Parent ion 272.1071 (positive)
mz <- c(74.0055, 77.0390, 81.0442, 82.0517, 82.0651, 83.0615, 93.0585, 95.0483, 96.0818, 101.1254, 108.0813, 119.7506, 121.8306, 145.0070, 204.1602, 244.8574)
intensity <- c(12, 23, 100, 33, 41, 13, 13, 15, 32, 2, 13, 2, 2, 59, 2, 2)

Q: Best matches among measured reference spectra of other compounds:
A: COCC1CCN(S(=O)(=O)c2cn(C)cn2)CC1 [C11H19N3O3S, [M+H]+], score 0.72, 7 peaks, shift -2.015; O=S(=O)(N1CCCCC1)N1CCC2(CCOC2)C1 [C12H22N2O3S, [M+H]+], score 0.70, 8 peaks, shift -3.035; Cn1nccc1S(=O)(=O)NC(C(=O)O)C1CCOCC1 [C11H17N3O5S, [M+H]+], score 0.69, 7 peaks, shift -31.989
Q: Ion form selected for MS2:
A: [M+H]+
Q: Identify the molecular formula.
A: C11H17N3O3S
Q: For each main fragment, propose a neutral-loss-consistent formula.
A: 145.0070 C4H5N2O2S+, 96.0818 C6H10N+, 95.0483 C6H7O+, 83.0615 C4H7N2+, 82.0651 C5H8N+, 82.0517 C4H6N2+, 81.0442 C4H5N2+, 77.0390 C6H5+
Q: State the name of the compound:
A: 7-[(1-methyl-1H-imidazol-4-yl)sulfonyl]-2-oxa-7-azaspiro[4.4]nonane
Q: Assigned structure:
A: Cn1cnc(S(=O)(=O)N2CCC3(CCOC3)C2)c1
Q: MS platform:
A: Bruker timsTOF Pro 2
Q: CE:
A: 60 eV
Q: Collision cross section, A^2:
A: 162.0
